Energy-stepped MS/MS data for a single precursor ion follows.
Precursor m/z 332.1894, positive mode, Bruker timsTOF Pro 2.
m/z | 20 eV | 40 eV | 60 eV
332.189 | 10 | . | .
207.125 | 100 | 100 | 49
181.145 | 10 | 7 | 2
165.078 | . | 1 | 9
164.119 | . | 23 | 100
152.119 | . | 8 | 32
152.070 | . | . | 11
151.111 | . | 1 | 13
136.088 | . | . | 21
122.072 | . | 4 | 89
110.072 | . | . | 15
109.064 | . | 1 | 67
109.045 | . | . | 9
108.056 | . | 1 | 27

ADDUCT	[M+H]+
FRAGMENTS	207.125 C10H15N4O+, 181.145 C9H17N4+, 152.070 C6H8N4O+, 110.072 C5H8N3+
FORMULA	C17H22FN5O
SMILES	O=C(NCCc1nnc2n1CCCCC2)NCc1ccccc1F
